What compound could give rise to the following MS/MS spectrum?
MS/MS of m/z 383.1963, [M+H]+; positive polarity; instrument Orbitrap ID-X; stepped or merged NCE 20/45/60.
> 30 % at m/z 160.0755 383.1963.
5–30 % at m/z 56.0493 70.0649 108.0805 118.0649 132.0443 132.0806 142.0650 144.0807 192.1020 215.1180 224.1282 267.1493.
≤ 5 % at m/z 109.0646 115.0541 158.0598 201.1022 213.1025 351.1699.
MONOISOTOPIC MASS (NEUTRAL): 382.1893. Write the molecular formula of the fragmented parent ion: C22H27N2O4+. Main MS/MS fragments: 160.0755 C10H10NO+, 132.0806 C9H10N+, 108.0805 C7H10N+. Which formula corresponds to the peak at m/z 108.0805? C7H10N+. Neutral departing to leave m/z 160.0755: C12H17NO3. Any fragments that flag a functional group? 70.0649 = pyrrolinium (proline/pyrrolidine immonium). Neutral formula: C22H26N2O4. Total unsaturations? 11. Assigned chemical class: Organoheterocyclic compounds / Indolizidines. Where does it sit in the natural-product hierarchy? Alkaloids / Tryptophan alkaloids / Simple oxindole alkaloids. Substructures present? ester; lactam; methoxy; tertiary amine; benzene ring; piperidine; pyrrolidine. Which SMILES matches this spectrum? C(=C)C1CN2CCC3(C(=O)Nc4ccccc43)C2CC1C(=COC)C(=O)OC. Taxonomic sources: Uncaria rhynchophylla, Uncaria sinensis, among others.
